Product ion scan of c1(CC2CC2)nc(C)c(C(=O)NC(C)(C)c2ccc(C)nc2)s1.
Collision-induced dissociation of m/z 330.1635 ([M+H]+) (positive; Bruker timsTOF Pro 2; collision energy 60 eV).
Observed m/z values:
134.0967 [100] C9H12N+
94.0657 [91] C6H8N+
135.0932 [67] C8H11N2+
106.0657 [36]
120.0809 [19] C8H10N+
152.0533 [18] C8H10NS+
118.0653 [16] C8H8N+
93.0576 [16] C6H7N+
78.0344 [12] C5H4N+
77.0390 [11] C6H5+
108.0812 [10]
119.0728 [8] C8H9N+
180.0484 [8] C9H10NOS+
91.0546 [8]
132.0817 [7] C9H10N+
117.0579 [5] C8H7N+
79.0549 [5]
183.0918 [5]
